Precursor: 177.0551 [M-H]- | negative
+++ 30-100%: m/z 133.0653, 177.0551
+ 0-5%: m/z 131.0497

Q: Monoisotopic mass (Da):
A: 178.0630
Q: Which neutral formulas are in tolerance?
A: C5H11ClN4O (+1.3 ppm), C8H12F2S (-2.3 ppm), C10H10O3 (-3.5 ppm)
Q: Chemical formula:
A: C10H10O3
Q: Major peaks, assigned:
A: 133.0653 C9H9O-, 131.0497 C9H7O-
Q: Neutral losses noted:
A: CO2 (carbon dioxide) to 133.0653, CH2O2 (formic acid (or H2O + CO)) to 131.0497
Q: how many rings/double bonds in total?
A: 6
Q: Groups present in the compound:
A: carboxylic acid, phenol, benzene ring
Q: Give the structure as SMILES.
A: O=C(O)C1CC1c1cccc(O)c1
Q: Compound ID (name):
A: 2-(3-hydroxyphenyl)cyclopropane-1-carboxylic acid
Q: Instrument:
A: Orbitrap ID-X
Q: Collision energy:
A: NCE 20%
